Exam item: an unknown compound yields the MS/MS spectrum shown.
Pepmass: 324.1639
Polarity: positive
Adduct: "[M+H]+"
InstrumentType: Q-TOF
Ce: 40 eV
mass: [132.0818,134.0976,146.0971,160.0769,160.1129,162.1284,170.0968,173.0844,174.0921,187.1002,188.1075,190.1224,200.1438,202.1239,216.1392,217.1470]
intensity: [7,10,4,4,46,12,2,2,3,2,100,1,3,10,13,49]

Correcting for [M+H]+, the parent compound comes out at 324.1639 - 1.0073 = 323.1566 Da.
Exam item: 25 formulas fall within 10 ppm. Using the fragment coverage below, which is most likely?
C17H23ClFN3 +0.5 ppm, 100%
C15H19F2N5O +2.7 ppm, 100%
C17H25NO3S +3.4 ppm, 100%
C15H22FN5S -4.2 ppm, 100%
C14H21N5O4 -8.4 ppm, 100%
Fragment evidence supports C17H25NO3S and C14H21N5O4 equally; accepted formula C17H25NO3S at +3.4 ppm with RDBE 6.
Observed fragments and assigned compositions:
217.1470 C14H19NO+, loss of C3H7O2S
216.1392 C14H18NO+, loss of C3H8O2S
202.1239 C13H16NO+, loss of C4H10O2S
188.1075 C12H14NO+, loss of C5H12O2S
162.1284 C11H16N+, loss of C6H10O3S
160.1129 C11H14N+, loss of C6H12O3S
146.0971 C10H12N+, loss of C7H14O3S
134.0976 C9H12N+, loss of C8H14O3S
132.0818 C9H10N+, loss of C8H16O3S
Structural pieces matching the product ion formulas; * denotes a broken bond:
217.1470 *C(C)C(=O)N1CCCc2cccc(CC)c21
216.1392 *C(C)C(=O)N1CCCc2cccc(CC)c21
188.1075 *C(=O)N1CCCc2cccc(CC)c21
162.1284 *N1CCCc2cccc(CC)c21
Assigned: 1-(8-ethyl-1,2,3,4-tetrahydroquinolin-1-yl)-2-(propane-2-sulfonyl)propan-1-one / C17H25NO3S / CCc1cccc2c1N(C(=O)C(C)S(=O)(=O)C(C)C)CCC2
